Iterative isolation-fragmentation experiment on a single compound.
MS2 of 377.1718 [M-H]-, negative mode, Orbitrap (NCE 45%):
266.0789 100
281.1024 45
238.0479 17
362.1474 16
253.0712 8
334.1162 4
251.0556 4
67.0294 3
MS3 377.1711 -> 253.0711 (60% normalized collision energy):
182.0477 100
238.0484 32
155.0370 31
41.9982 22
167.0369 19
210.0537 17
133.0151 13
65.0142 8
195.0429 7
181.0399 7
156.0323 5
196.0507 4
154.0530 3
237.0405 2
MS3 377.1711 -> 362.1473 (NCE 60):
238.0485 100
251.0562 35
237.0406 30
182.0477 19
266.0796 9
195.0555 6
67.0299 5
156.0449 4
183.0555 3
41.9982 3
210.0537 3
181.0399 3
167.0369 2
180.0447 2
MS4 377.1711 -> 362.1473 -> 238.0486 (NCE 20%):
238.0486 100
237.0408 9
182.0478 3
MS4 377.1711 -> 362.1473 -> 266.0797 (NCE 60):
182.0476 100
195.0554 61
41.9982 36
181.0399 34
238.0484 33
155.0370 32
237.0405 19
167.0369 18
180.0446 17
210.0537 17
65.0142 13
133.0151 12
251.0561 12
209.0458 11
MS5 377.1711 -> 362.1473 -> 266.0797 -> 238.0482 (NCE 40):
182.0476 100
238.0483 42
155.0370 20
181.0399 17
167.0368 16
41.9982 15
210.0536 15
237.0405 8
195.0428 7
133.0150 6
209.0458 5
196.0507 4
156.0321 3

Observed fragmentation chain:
C20H21N6O2- -(C7H12N2)-> C13H9N4O2-
C20H21N6O2- -(CH3)-> C19H18N6O2- -(C5H8N2)-> C14H10N4O2- -(C2H4)-> C12H6N4O2-
formula: C20H22N6O2
smiles: CCn1nccc1C(=O)Nc1cc(-c2cc3c(OC)cccc3n2CC)[nH]n1
